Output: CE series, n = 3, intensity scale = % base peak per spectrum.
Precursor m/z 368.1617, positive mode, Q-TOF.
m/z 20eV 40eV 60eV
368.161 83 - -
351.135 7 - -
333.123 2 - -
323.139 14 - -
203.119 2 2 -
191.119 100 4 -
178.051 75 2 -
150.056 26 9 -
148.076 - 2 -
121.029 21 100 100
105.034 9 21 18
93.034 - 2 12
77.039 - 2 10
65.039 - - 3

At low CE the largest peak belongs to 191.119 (C11H15N2O+); by high CE, 121.029 (C7H5O2+) is largest.
1. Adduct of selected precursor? [M+H]+
2. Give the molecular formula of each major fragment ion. 323.139 C19H19N2O3+, 191.119 C11H15N2O+, 178.051 C9H8NO3+, 150.056 C8H8NO2+, 121.029 C7H5O2+, 105.034 C7H5O+, 93.034 C6H5O+, 77.039 C6H5+
3. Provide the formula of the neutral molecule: C20H21N3O4
4. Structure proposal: NC(=O)COc1ccccc1C(=O)N1CCN(C(=O)c2ccccc2)CC1
5. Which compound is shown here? 2-[2-(4-benzoylpiperazine-1-carbonyl)phenoxy]acetamide
